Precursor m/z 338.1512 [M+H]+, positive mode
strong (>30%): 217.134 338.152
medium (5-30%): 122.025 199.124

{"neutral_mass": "337.1426", "candidate_formulas": "C18H24ClNO3 (-1.6 ppm), C11H23F4N3O2S (-2.3 ppm), C19H19N3O3 (+3.8 ppm), C12H24FN5OS2 (+9.8 ppm); 47 CHNOPSFCl formulas within 10 ppm", "formula": "C19H19N3O3", "fragments": "217.134 C13H17N2O+; 199.124 C13H15N2+; 122.025 C6H4NO2+", "smiles": "c1(O)ncccc1C(=O)N1CCC(C2C(=O)Nc3ccccc32)CC1", "instrument": "Bruker timsTOF Pro 2", "collision_energy": "20 eV", "ccs": "180.0"}
